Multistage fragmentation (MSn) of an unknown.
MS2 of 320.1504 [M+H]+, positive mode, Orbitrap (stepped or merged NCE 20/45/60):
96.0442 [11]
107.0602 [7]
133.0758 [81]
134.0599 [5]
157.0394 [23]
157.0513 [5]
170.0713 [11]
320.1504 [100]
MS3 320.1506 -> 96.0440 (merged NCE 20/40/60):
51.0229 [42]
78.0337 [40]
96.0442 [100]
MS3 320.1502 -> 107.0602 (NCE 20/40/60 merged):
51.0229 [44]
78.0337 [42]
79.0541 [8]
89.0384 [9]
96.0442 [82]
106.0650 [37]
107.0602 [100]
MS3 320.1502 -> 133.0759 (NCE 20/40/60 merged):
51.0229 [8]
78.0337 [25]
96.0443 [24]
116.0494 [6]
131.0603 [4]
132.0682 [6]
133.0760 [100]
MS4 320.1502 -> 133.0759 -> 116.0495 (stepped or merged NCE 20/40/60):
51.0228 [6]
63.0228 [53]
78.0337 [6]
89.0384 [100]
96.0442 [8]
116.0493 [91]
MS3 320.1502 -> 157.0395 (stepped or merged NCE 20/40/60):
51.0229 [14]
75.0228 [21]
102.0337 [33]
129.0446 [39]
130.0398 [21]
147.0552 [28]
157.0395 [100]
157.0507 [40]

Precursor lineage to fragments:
C18H18N5O+ -(C13H12N4)-> C5H6NO+
C18H18N5O+ -(C12H11N3O)-> C6H7N2+
C18H18N5O+ -(C10H9N3O)-> C8H9N2+ -(H3N)-> C8H6N+
C18H18N5O+ -(C9H13N3)-> C9H5N2O+
1. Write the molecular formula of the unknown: C18H17N5O
2. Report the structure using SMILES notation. CN(C(=O)c1ccc2nccnc2c1)C1CN(c2ccccn2)C1
